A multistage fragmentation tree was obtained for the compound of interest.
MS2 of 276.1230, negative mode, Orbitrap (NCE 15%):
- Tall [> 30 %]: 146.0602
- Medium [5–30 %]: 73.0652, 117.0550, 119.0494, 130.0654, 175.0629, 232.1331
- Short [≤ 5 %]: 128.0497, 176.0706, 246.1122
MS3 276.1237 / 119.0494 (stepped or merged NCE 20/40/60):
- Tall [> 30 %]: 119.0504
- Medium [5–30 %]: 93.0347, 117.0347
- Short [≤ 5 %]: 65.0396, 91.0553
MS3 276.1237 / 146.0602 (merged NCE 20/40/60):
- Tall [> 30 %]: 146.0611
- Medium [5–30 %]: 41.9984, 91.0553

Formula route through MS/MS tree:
C15H18NO4-, minus C7H11NO3 gives C8H7O-
C15H18NO4-, minus C6H10O3 gives C9H8NO-
Ion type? [M-H]-
Which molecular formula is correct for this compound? C15H19NO4
Which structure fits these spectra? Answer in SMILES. CC(C)(C)OC(=O)N1CCc2ccccc2C1C(=O)O
